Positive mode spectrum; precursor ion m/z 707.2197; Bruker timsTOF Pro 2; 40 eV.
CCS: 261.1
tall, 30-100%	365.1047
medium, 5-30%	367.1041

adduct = [2M+Na]+
formula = C17H18N4O2S
